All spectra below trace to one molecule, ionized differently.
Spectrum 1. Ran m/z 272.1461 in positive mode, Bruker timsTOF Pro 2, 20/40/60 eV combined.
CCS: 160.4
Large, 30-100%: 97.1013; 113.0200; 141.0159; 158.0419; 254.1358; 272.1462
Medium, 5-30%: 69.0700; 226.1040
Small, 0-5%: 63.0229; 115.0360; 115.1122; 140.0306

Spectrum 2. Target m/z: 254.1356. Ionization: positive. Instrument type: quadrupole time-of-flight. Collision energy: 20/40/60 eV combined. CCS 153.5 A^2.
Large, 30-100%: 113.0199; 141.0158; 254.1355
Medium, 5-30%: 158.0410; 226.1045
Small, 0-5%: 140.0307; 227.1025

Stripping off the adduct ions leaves 271.1388 from 272.1461 as [M+H]+, 271.1389 from 254.1356 as [M+H-H2O]+.
{"formula": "C14H19F2NO2", "fragments": "from the [M+H-H2O]+ precursor, 226.1045 C12H14F2NO+, 158.0410 C7H6F2NO+, 141.0158 C7H3F2O+, 113.0199 C6H3F2+", "smiles": "C(C)(C)(C)C(CCO)NC(=O)c1ccc(F)c(F)c1"}
